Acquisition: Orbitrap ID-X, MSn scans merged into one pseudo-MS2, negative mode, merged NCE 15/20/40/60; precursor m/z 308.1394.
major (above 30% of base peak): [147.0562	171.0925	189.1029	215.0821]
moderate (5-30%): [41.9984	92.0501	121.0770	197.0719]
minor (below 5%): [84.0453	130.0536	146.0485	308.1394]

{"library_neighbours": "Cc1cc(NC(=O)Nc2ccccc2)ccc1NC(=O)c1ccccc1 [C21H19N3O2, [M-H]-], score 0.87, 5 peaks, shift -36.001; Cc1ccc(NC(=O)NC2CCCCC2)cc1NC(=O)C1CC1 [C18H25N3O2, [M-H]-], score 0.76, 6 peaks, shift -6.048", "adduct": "[M-H]-", "neutral_mass": "309.1477", "formula": "C18H19N3O2", "fragments": "215.0821 C12H11N2O2-; 189.1029 C11H13N2O-; 171.0925 C11H11N2-; 147.0562 C8H7N2O-; 121.0770 C7H9N2-", "groups": "amide; urea; benzene ring", "smiles": "Cc1c(NC(=O)Nc2ccccc2)cccc1NC(=O)C1CC1"}
